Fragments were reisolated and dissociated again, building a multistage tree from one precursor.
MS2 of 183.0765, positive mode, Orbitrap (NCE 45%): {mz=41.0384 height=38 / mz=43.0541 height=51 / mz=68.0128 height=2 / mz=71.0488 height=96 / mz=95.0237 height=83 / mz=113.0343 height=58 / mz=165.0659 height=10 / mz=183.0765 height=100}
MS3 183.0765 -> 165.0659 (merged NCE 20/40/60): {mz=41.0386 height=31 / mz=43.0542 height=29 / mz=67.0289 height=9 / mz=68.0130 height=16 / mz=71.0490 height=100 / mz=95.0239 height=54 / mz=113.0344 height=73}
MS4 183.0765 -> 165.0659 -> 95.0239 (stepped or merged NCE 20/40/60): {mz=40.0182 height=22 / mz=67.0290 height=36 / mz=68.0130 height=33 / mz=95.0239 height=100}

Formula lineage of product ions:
C8H11N2O3+ -(H2O)-> C8H9N2O2+ -(C4H6O)-> C4H3N2O+
Question: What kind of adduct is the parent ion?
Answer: [M+H]+
Question: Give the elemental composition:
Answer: C8H10N2O3
Question: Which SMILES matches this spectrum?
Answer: c1nc(C(=O)O)cn1C1CCOC1
